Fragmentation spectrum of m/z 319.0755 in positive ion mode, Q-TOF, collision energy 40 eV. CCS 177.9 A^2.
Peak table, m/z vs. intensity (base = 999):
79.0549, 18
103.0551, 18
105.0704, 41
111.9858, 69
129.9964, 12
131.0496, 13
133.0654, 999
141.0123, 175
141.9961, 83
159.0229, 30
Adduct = [M+H]+
Formula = C15H14N2O4S
Fragments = 141.9961 C5H4NO2S+, 141.0123 C5H5N2OS+, 133.0654 C9H9O+, 111.9858 C4H2NOS+, 105.0704 C8H9+
Smiles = C(NC(=O)Cc1ccc2c(c1)CCO2)c1nc(C(=O)O)cs1
Name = 2-{[2-(2,3-dihydro-1-benzofuran-5-yl)acetamido]methyl}-1,3-thiazole-4-carboxylic acid
